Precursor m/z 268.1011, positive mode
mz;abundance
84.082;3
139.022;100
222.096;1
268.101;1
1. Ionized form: [M+H]+
2. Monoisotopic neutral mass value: 267.0929
3. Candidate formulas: C13H17NO3S (+3.4 ppm), C11H14FN5S (-5.9 ppm), C7H18N5O2PS (+7.3 ppm); 17 CHNOPSFCl formulas within 10 ppm
4. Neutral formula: C13H17NO3S
5. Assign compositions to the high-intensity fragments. 139.022 C7H7OS+
6. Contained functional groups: carboxylic acid; amide; piperidine; thiophene
7. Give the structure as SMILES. Cc1cc(C(=O)N2CCCCC2C(=O)O)sc1C
8. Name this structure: (2R)-1-(4,5-dimethylthiophene-2-carbonyl)piperidine-2-carboxylic acid
9. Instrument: Bruker timsTOF Pro 2
10. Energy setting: 20 eV
11. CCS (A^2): 159.9
